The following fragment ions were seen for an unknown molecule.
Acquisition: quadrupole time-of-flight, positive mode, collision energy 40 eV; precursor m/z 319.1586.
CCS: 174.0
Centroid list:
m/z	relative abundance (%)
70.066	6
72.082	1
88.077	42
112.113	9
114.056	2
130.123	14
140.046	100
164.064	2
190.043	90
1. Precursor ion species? [M+H]+
2. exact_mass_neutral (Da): 318.1503
3. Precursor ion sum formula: C13H21F2N4O3+
4. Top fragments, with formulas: 190.043 C6H6F2N3O2+; 130.123 C7H16NO+; 112.113 C7H14N+; 88.077 C4H10NO+; 70.066 C4H8N+
5. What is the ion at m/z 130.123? C7H16NO+
6. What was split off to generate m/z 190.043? C7H15NO
7. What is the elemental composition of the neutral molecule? C13H20F2N4O3
8. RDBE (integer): 5
9. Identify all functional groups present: urea; pyrazole
10. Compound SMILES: CC1CCN(C(=O)Nc2cc(OC(F)F)n(C)n2)CC(C)O1
